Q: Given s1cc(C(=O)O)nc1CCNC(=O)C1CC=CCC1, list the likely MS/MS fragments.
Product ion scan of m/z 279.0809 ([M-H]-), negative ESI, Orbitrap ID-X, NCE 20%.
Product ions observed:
279.0806 5%, 235.0908 100%, 194.0644 4%, 148.0768 22%, 127.0336 33%, 56.9804 10%
